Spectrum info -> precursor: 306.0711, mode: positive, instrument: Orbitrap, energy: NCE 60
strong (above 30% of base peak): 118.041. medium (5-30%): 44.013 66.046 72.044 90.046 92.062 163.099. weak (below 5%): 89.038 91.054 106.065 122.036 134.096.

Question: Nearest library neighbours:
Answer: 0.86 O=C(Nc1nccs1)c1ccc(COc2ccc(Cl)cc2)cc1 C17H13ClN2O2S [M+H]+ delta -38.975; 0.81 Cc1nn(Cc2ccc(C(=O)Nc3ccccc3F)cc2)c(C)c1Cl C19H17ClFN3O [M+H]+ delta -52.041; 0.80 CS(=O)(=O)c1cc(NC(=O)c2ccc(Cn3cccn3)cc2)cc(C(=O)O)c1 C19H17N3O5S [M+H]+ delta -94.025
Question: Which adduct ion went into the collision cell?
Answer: [M+H]+
Question: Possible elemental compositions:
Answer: C6H14ClF2N7OS (+0.4 ppm), C16H16ClNOS (-0.9 ppm), C12H14F2NO4P (+3.2 ppm); 26 CHNOPSFCl formulas within 5 ppm
Question: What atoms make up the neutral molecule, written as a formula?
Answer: C16H16ClNOS
Question: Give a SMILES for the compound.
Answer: CCNC(=O)c1ccc(CSc2ccc(Cl)cc2)cc1
